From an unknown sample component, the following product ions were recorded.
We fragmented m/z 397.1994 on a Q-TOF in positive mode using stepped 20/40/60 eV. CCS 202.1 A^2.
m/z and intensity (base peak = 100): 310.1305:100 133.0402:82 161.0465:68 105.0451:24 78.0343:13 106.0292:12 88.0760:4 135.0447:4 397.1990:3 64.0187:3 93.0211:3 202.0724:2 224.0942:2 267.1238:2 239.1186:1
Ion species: [M+H]+
Which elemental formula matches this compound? C20H24N6O3
Suggested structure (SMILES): COc1ccc(C(CNC(=O)c2cnc3c(c2)nnn3C)N2CCOCC2)cc1
